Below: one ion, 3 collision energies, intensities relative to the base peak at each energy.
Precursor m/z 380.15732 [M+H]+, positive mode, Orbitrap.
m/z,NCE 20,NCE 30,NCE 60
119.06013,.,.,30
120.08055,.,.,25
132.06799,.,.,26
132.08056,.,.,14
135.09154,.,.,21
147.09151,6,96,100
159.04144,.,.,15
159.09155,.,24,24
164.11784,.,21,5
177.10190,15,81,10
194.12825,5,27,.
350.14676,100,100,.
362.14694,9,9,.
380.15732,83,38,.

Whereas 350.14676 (C18H19F3N3O+) is the most intense fragment under gentle conditions, 147.09151 (C9H11N2+) prevails under harsh ones.
{"fragments": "350.14676 C18H19F3N3O+; 194.12825 C10H16N3O+; 177.10190 C10H13N2O+; 164.11784 C9H14N3+; 159.09155 C10H11N2+; 159.04144 C8H6F3+; 147.09151 C9H11N2+; 135.09154 C8H11N2+", "formula": "C19H20F3N3O2", "smiles": "O=C(Cc1ccc(C(F)(F)F)cc1)N1CCc2[nH]cnc2C12CCOCC2"}
